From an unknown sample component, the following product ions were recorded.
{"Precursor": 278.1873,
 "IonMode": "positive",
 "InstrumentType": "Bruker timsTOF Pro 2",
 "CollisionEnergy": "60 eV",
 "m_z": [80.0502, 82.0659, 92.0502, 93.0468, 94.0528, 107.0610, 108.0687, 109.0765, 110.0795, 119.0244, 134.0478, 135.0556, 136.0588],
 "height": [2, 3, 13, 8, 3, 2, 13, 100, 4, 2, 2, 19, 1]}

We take [M+H]+, so the intact neutral weighs 278.1873 - 1.0073 = 277.1800 Da.
9 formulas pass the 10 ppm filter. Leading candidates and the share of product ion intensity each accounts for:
C8H23N9S +1.1 ppm, 68%
C15H23N3O2 +3.6 ppm, 90%
C8H20FN9O +9.2 ppm, 69%
C10H21F2N7 -9.5 ppm, 68%
Selected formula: C15H23N3O2 (error +3.6 ppm, RDBE 6).
Product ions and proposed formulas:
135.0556 C7H7N2O+, loss of C8H17NO
109.0765 C6H9N2+, loss of C9H15NO2
108.0687 C6H8N2+, loss of C9H16NO2
93.0468 C5H5N2+, loss of C10H19NO2
92.0502 C6H6N+, loss of C9H18N2O2
Record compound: 1-(2-methylpyridin-4-yl)-3-(2,2,5,5-tetramethyloxolan-3-yl)urea [C15H23N3O2] Cc1cc(NC(=O)NC2CC(C)(C)OC2(C)C)ccn1
